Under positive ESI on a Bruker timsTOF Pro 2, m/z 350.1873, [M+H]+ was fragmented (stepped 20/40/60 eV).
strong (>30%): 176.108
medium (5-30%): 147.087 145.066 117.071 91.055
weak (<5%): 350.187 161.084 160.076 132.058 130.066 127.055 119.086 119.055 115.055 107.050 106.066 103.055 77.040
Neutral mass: 349.1790
Candidate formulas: C10H26ClF2N7O2 (-1.2 ppm), C21H23N3O2 (+2.9 ppm), C15H25F2N3O4 (-3.7 ppm); 38 CHNOPSFCl formulas within 10 ppm
Formula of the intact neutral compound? C21H23N3O2
Structurally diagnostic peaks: 91.055 = benzyl/tropylium
Note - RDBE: 12
What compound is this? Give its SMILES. c1cccc2c1OCC(NCc1nc(CCc3ccccc3)no1)CC2
